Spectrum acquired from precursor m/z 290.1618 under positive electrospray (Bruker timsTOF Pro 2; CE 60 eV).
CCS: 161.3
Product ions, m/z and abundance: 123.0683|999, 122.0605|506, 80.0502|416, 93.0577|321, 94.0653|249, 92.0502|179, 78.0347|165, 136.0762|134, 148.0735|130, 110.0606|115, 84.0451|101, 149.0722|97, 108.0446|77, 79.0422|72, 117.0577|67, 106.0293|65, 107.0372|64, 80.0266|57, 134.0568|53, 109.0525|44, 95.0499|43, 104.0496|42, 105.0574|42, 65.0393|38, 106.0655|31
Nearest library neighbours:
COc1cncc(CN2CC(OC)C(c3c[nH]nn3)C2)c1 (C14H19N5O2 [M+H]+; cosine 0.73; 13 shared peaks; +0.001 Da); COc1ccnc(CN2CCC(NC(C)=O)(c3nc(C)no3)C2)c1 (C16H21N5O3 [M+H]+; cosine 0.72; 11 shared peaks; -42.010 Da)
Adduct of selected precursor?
[M+H]+
Formula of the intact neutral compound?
C14H19N5O2
Can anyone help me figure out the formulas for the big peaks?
136.0762 C8H10NO+, 123.0683 C5H7N4+, 122.0605 C7H8NO+, 94.0653 C6H8N+, 93.0577 C6H7N+, 92.0502 C6H6N+, 80.0502 C5H6N+, 78.0347 C5H4N+
Unsaturation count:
8
Can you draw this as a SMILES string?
COc1ccnc(CN2CCOC(Cn3ccnn3)C2)c1
